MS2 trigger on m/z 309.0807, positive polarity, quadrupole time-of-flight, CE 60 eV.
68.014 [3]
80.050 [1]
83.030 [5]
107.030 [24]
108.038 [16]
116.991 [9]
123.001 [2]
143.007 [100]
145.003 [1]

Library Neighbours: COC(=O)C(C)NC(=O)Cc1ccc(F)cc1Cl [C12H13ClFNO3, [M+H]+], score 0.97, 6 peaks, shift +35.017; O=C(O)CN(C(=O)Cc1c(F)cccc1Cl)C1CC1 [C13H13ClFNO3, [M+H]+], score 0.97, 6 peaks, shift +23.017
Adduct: [M+H]+
Neutral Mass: 308.0728
Candidate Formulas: C15H14ClFN2O2 (+2.1 ppm), C7H18ClFN4O4S (+4.2 ppm), C8H16F4N4S2 (-5.9 ppm), C11H20Cl2F2O3 (-7.6 ppm); 65 CHNOPSFCl formulas within 10 ppm
Formula: C15H14ClFN2O2
Fragments: 143.007 C7H5ClF+, 108.038 C7H5F+, 107.030 C7H4F+
Rdbe: 9
Name: N-[(2-chloro-6-fluorophenyl)methyl]-3-cyclopropyl-N-methyl-1,2-oxazole-4-carboxamide
Smiles: CN(Cc1c(F)cccc1Cl)C(=O)c1conc1C1CC1
